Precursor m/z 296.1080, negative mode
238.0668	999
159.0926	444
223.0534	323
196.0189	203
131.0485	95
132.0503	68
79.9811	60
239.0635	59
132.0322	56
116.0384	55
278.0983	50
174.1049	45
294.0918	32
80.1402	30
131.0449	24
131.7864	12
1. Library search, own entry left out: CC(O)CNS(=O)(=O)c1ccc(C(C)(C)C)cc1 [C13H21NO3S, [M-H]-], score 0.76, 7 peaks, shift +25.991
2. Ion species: [M-H]-
3. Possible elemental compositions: C13H19N3O3S (+1.9 ppm), C11H21F2N3S2 (+2.6 ppm), C11H24NO4PS (-3.7 ppm), C14H20NO4P (+7.7 ppm), C15H17F2NO3 (-8.0 ppm); 31 CHNOPSFCl formulas within 10 ppm
4. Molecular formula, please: C13H19N3O3S
5. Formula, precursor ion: C13H18N3O3S-
6. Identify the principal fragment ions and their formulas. 278.0983 C13H16N3O2S-; 238.0668 C10H12N3O2S-; 196.0189 C7H6N3O2S-; 159.0926 C10H11N2-; 116.0384 C7H4N2-; 79.9811 H2NO2S-
7. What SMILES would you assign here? CC(O)CNS(=O)(=O)c1ccc2c(cnn2C(C)C)c1
8. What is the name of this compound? N-[(2R)-2-hydroxypropyl]-1-(propan-2-yl)-1H-indazole-5-sulfonamide
9. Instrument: Bruker timsTOF Pro 2
10. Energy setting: 40 eV
11. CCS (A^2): 180.5
